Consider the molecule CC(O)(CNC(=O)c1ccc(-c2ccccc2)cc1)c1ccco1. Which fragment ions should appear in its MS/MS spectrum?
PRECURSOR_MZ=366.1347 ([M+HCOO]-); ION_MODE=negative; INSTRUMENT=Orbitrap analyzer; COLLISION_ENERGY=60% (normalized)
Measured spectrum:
252.102:14
210.091:3
110.000:3
98.024:20
70.029:13
67.018:3
44.998:100
41.998:3
